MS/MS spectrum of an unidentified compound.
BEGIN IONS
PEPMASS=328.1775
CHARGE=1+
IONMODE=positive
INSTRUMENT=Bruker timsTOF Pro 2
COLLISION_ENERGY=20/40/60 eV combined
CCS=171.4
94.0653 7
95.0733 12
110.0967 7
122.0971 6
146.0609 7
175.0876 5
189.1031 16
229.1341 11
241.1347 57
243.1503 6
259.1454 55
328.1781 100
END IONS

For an [M+H]+ ion, the uncharged species has mass 328.1775 - 1.0073 = 327.1702 Da.
formula_candidates=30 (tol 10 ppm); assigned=C17H21N5O2; error=+2.1 ppm; rdbe=10
Main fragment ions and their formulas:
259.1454 C15H19N2O2+, loss of C2H3N3
241.1347 C15H17N2O+, loss of C2H5N3O
229.1341 C14H17N2O+, loss of C3H5N3O
189.1031 C11H13N2O+, loss of C6H9N3O
146.0609 C9H8NO+, loss of C8H14N4O
110.0967 C7H12N+, loss of C10H10N4O2
95.0733 C6H9N+, loss of C11H13N4O2
Structure: N#Cc1cccc(OCCN2CCCC(O)(Cn3ccnn3)C2)c1 (C17H21N5O2).
